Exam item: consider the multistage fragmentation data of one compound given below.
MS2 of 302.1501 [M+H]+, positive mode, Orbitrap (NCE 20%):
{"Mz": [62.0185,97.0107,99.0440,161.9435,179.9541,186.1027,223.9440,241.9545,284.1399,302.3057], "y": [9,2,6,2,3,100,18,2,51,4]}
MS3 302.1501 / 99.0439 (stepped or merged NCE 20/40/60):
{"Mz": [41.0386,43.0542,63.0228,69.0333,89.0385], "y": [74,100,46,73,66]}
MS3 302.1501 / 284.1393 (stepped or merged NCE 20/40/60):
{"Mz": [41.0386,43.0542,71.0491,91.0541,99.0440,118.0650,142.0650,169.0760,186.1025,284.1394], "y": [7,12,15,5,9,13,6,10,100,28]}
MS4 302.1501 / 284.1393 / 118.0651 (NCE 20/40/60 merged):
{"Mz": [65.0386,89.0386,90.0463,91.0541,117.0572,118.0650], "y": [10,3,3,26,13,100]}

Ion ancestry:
C16H20N3O3+, minus C11H13N3O gives C5H7O2+
C16H20N3O3+, minus H2O gives C16H18N3O2+, minus C8H10N2O2 gives C8H8N+
- Which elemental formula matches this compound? C16H19N3O3
- Structure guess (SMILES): O=C(NCC(O)c1ccc(-n2cccn2)cc1)C1CCOC1
